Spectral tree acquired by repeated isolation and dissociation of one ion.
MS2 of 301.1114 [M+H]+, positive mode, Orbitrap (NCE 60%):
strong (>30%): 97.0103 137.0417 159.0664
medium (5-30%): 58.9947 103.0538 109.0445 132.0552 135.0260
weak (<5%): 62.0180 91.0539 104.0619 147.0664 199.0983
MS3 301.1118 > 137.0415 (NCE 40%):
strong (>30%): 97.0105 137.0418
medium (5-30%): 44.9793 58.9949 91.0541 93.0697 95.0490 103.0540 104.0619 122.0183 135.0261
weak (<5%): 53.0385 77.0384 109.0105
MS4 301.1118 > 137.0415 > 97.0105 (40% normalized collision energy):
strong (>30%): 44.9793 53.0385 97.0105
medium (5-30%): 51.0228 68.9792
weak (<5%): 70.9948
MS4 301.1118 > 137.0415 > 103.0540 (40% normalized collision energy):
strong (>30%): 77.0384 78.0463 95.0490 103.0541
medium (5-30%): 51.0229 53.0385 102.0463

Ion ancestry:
C15H17N4OS+ -(C7H8N4O)-> C8H9S+ -(C3H4)-> C5H5S+
C15H17N4OS+ -(C7H8N4O)-> C8H9S+ -(H2S)-> C8H7+
Question: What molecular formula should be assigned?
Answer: C15H16N4OS
Question: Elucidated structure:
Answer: c1cc2c(NCC(C)(O)Cc3ccsc3)ncnc2cn1
